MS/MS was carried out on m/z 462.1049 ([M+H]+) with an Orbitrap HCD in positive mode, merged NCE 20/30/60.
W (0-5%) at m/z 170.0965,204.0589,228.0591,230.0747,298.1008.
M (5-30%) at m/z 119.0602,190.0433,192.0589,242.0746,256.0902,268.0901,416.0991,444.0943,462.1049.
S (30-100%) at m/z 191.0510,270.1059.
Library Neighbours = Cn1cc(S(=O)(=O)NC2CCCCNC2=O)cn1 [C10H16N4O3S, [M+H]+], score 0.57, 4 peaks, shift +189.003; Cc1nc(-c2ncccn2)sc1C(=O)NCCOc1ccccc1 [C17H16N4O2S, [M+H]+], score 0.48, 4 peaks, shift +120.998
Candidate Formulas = C22H21ClFN3O3S (0.0 ppm), C21H13F2N9S (-1.4 ppm), C18H22F2N3O5PS (-2.1 ppm), C22H24ClN3O2S2 (-4.8 ppm); 170 CHNOPSFCl formulas within 5 ppm
Formula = C22H21ClFN3O3S
Precursor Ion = C22H22ClFN3O3S+
Fragments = 444.0943 C22H20ClFN3O2S+; 416.0991 C21H20ClFN3OS+; 270.1059 C15H16N3S+; 256.0902 C14H14N3S+; 242.0746 C13H12N3S+; 192.0589 C9H10N3S+; 190.0433 C9H8N3S+; 119.0602 C7H7N2+
Class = Benzenoids > Phenol ethers
Smiles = s1ccnc1Nc1cccc(CC2(C(=O)O)CCC(Oc3cccc(Cl)c3F)CC2)n1
